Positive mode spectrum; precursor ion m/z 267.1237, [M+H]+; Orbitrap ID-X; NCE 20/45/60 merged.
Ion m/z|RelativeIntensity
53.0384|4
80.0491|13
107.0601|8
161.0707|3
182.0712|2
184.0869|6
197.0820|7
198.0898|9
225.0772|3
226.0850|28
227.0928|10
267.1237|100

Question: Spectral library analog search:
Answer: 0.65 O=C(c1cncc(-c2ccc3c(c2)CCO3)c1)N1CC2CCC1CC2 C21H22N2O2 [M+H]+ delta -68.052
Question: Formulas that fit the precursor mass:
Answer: C15H22S2 (+0.5 ppm), C11H19FO6 (-0.5 ppm), C7H15F5N4O (-0.7 ppm), C7H18N6O3S (+1.2 ppm), C15H14N4O (-1.3 ppm); 11 CHNOPSFCl formulas within 5 ppm
Question: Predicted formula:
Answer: C15H14N4O
Question: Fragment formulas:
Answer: 227.0928 C12H11N4O+; 226.0850 C12H10N4O+; 198.0898 C11H10N4+; 107.0601 C6H7N2+; 80.0491 C5H6N+
Question: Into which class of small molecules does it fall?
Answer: Organonitrogen compounds / Amines
Question: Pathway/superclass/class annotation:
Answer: Alkaloids / Nicotinic acid alkaloids
Question: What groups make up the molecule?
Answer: lactam; pyridine
Question: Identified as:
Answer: 2-cyclopropyl-7-methyl-2,4,9,15-tetrazatricyclo[9.4.0.03,8]pentadeca-1(15),3(8),4,6,9,11,13-heptaen-10-ol
Question: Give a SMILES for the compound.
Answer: C1CC1N1c2ncccc2C(=O)Nc2c(C)ccnc21
Question: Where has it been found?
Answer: Stachybotrys chartarum, Corynandra viscosa
